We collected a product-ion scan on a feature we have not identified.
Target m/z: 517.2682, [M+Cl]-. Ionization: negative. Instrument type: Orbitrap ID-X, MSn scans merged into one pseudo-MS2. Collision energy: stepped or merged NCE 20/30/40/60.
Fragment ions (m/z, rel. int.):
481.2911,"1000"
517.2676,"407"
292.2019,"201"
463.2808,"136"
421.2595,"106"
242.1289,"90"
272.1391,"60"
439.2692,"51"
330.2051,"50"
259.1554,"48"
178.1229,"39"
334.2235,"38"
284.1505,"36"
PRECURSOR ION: C26H38ClN6O3-
NEUTRAL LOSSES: ClH (hydrogen chloride) to 481.2911
FORMULA: C26H38N6O3
CLASS: Organic acids and derivatives > Carboxylic acids and derivatives > Amino acids, peptides, and analogues
GROUPS: amide, guanidine, benzene ring
SMILES: C(=O)(NC(CCCN=C(N)N)C(=O)NC(Cc1ccccc1)C(N)=O)C12CC3CC(CC(C3)C1)C2
